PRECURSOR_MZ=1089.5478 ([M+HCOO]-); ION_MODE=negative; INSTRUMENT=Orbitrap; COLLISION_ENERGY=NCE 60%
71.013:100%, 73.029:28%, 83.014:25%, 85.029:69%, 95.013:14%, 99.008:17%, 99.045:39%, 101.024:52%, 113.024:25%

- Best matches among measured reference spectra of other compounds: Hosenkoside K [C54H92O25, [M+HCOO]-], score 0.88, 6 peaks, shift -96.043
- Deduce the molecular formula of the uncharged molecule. C52H84O21
- Fragment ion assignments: 101.024 C4H5O3-; 85.029 C4H5O2-; 71.013 C3H3O2-
- Key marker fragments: 113.024 = hexuronic-acid or hexose ring fragment
- From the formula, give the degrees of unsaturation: 11
- NP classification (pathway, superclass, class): Terpenoids > Steroids > Pregnane steroids
- In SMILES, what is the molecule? CC=C(C)C(=O)OC1C(C)OC(OC2C(C)OC(OC3CCC4(C)C(=CCC5C4CCC4(C)C(C(C)OC6OC(COC7OC(CO)C(O)C(O)C7O)C(O)C(O)C6O)CCC54O)C3)CC2OC)C(O)C1OC
- Assigned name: Hoodigoside O
- Usual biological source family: Apocynaceae
